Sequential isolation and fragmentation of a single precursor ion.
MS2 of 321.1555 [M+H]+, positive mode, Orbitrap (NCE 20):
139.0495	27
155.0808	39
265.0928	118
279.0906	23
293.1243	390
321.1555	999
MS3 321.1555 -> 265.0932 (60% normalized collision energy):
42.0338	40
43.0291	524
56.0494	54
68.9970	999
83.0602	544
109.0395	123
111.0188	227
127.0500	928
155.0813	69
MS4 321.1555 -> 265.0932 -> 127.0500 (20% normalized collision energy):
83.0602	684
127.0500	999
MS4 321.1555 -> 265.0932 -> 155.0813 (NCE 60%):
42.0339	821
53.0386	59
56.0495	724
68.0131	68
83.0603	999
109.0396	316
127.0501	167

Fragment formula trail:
C15H21N4O4+ -(C4H8)-> C11H13N4O4+ -(C6H6N2O2)-> C5H7N2O2+
C15H21N4O4+ -(C4H8)-> C11H13N4O4+ -(C4H2N2O2)-> C7H11N2O2+
So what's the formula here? C15H20N4O4. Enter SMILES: CCOC(=O)c1cnn(-c2nc(OCC)cc(OCC)n2)c1C.
